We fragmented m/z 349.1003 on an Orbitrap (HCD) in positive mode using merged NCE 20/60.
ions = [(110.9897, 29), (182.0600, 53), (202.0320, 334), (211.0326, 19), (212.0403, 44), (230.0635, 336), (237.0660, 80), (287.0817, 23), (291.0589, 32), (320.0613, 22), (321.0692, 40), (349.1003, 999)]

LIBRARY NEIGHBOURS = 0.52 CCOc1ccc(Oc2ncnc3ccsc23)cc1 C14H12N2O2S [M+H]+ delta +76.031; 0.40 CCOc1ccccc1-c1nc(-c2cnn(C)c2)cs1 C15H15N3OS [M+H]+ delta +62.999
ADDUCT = [M+H]+
FORMULA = C20H16N2O2S
FRAGMENTS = 321.0692 C18H13N2O2S+; 291.0589 C17H11N2OS+; 237.0660 C14H9N2O2+
NEUTRAL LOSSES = C2H4 (ethylene) to 321.0692
GROUPS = benzene ring, thiophene, pyrimidine
SMILES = CCOc1ccc(-n2c(-c3cccs3)nc3ccccc3c2=O)cc1
